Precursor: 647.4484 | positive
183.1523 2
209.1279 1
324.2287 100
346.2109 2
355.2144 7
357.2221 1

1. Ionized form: [2M+H]+
2. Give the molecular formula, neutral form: C17H29N3O3
3. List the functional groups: lactam; alcohol; urea; piperidine
4. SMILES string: O=C(NC1CCC(O)CC1)N1CCC(N2CCCCC2=O)CC1
5. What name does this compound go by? 2-oxo-N-[(1r,4r)-4-hydroxycyclohexyl]-[1,4'-bipiperidine]-1'-carboxamide
6. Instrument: Bruker timsTOF Pro 2
7. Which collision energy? 20 eV
8. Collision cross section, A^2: 254.0
